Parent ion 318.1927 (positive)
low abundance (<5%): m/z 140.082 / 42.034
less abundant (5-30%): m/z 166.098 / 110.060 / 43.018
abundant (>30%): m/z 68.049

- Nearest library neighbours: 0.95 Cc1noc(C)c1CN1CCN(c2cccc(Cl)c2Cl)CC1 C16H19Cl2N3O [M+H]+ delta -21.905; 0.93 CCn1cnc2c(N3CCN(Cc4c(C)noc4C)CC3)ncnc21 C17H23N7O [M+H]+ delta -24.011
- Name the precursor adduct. [M+H]+
- Formulas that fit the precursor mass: C8H25ClFN9O (-0.1 ppm), C16H23N5O2 (+0.8 ppm), C13H27ClF3N3 (+2.7 ppm), C11H23F4N5O (+4.9 ppm); 10 CHNOPSFCl formulas within 5 ppm
- From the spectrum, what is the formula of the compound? C16H23N5O2
- Elemental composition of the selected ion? C16H24N5O2+
- Which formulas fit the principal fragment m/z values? 166.098 C8H12N3O+, 110.060 C6H8NO+, 68.049 C4H6N+
- List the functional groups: methoxy, tertiary amine, piperazine, pyrimidine
- Give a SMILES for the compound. COc1cc(C)nc(N2CCN(Cc3c(C)noc3C)CC2)n1
- Instrument: Orbitrap ID-X
- Which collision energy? 60% (normalized)
